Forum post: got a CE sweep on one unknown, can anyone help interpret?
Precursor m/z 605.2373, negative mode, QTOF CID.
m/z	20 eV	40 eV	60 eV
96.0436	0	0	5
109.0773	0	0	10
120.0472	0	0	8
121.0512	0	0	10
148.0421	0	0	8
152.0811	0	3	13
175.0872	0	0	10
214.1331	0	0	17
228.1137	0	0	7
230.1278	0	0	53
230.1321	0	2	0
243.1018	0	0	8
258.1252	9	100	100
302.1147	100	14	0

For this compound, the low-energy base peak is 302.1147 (C15H16N3O4-) and the high-energy base peak is 258.1252 (C14H16N3O2-).
Question: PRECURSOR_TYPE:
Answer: [2M-H]-
Question: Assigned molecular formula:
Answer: C15H17N3O4
Question: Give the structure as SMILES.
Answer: CCc1nn(C)cc1C(=O)N1CCc2occc2C1C(=O)O
